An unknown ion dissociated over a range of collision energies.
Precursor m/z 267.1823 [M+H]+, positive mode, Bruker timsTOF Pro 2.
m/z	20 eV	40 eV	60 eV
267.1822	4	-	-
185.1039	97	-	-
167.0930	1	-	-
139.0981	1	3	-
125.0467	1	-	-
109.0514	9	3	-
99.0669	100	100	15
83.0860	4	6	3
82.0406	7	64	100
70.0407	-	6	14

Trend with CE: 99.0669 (C3H7N4+) dominant early, 82.0406 (C3H4N3+) dominant late.
Formula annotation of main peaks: 185.1039 C7H13N4O2+; 99.0669 C3H7N4+; 82.0406 C3H4N3+; 70.0407 C2H4N3+
Give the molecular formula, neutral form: C13H22N4O2
Inferred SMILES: CCC(OC1CCCCC1)C(=O)NCc1nnc[nH]1
